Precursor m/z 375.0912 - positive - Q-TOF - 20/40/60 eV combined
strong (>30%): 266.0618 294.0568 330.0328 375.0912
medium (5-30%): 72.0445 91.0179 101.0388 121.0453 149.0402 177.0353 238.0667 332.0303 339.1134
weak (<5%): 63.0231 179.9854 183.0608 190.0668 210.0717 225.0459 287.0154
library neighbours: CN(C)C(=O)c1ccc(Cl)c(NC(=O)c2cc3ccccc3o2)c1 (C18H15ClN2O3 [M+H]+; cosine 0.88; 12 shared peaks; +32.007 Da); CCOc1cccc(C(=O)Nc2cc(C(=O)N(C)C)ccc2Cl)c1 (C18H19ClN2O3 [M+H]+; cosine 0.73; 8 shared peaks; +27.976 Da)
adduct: [M+H]+
candidate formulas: C19H16ClFN2O3 (+1.5 ppm), C17H12F2N4O4 (+3.4 ppm), C12H12F6N4O3 (+6.9 ppm), C12H20F6O2S2 (+8.1 ppm); 158 CHNOPSFCl formulas within 10 ppm
formula: C19H16ClFN2O3
fragments: 339.1134 C19H16FN2O3+; 330.0328 C17H10ClFNO3+; 294.0568 C17H9FNO3+; 266.0618 C16H9FNO2+; 238.0667 C15H9FNO+; 177.0353 C10H6FO2+; 101.0388 C8H5+; 72.0445 C3H6NO+
groups: amide; benzene ring; furan; aryl fluoride; aryl chloride
smiles: Cc1c(C(=O)Nc2cc(C(=O)N(C)C)ccc2Cl)oc2c(F)cccc12
name: N-[2-chloro-5-(dimethylcarbamoyl)phenyl]-7-fluoro-3-methyl-1-benzofuran-2-carboxamide
